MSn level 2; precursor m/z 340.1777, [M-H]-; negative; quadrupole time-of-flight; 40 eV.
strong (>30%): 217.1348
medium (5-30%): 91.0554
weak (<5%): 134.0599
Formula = C18H23N5O2
Smiles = Cc1ccccc1C(=O)NC1CCN(C(=O)Nc2cnn(C)c2)CC1
